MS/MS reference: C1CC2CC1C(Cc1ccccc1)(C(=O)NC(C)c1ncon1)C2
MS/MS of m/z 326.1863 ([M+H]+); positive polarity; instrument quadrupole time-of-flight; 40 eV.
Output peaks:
ms2 = [(117.070,100,"C9H9+"),(91.054,99,"C7H7+"),(143.086,71),(81.070,66,"C6H9+"),(185.133,41,"C14H17+"),(129.070,27,"C10H9+"),(79.054,15,"C6H7+"),(67.054,13,"C5H7+"),(105.070,12,"C8H9+"),(128.062,6,"C10H8+"),(107.086,6,"C8H11+"),(115.055,4,"C9H7+")]
